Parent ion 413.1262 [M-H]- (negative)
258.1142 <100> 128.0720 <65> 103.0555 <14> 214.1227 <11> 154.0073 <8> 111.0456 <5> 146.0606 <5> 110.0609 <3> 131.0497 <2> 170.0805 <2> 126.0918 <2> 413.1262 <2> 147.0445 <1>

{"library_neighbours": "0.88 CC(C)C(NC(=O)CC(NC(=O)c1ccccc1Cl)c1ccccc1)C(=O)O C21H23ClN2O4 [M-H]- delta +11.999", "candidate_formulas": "C22H23ClN2O4 (-2.8 ppm), C17H20F2N4O6 (-3.9 ppm), C11H26F3N4O5PS (+5.1 ppm); 197 CHNOPSFCl formulas within 10 ppm", "formula": "C22H23ClN2O4", "fragments": "258.1142 C15H16NO3-, 128.0720 C6H10NO2-, 103.0555 C8H7-", "smiles": "O=C(CC(NC(=O)c1ccccc1Cl)c1ccccc1)NC1CCC(C(=O)O)C1", "instrument": "Bruker timsTOF Pro 2", "collision_energy": "40 eV", "ccs": "194.3"}
